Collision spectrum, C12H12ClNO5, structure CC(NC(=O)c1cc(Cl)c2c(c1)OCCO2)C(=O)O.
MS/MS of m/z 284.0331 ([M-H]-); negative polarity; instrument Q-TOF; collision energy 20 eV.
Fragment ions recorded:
>30%: [169.005 [C8H6ClO2-]	240.043 [C11H11ClNO3-]	284.033 [C12H11ClNO5-]]
5-30%: [204.066 [C11H10NO3-]]
<5%: [212.012 [C9H7ClNO3-]]
Ion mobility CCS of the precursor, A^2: 171.0
